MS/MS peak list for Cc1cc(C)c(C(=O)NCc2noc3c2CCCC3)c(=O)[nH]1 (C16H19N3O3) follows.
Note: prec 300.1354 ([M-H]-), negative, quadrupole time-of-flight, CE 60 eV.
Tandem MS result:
{"MZ": [66.036, 78.035, 94.030, 120.045, 122.061, 147.056], "rel": [147, 49, 121, 322, 1000, 49]}
